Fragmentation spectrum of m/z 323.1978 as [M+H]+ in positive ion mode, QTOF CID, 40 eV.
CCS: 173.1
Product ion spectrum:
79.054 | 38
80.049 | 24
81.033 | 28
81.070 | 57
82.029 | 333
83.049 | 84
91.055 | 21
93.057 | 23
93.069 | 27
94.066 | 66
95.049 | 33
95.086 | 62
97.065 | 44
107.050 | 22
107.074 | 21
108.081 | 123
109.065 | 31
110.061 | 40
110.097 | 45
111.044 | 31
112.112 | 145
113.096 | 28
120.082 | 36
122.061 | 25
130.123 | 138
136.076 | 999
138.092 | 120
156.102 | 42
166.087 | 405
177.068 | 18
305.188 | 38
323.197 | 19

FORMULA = C17H26N2O4
NAME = {3,4-dimethyl-1-[4-(3-methyl-1,2-oxazol-5-yl)oxane-4-carbonyl]pyrrolidin-3-yl}methanol
SMILES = Cc1cc(C2(C(=O)N3CC(C)C(C)(CO)C3)CCOCC2)on1
